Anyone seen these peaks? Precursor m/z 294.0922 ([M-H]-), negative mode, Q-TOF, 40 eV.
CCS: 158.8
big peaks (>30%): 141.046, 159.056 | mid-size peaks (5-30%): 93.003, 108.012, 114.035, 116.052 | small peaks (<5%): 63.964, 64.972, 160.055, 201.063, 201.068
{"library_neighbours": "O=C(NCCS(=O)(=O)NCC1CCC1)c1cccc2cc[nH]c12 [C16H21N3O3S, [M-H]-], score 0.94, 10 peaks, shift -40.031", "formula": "C13H17N3O3S", "smiles": "CCNS(=O)(=O)CCNC(=O)c1cccc2cc[nH]c12", "name": "N-[2-(ethylsulfamoyl)ethyl]-1H-indole-7-carboxamide"}
